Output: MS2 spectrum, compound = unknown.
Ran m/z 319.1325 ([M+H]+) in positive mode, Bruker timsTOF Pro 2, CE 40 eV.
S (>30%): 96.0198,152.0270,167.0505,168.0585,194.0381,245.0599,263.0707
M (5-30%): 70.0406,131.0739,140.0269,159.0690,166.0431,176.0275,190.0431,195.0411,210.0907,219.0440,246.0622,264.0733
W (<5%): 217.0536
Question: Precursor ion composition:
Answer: C16H20ClN4O+
Question: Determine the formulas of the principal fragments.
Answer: 263.0707 C12H12ClN4O+; 245.0599 C12H10ClN4+; 194.0381 C10H9ClNO+; 168.0585 C9H11ClN+; 96.0198 C3H2N3O+
Question: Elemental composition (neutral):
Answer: C16H19ClN4O
Question: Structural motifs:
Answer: amide; benzene ring; aryl chloride
Question: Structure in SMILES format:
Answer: c1(Cl)ccc2c(c1)CC(C)N2C(=O)c1ncn(C(C)(C)C)n1
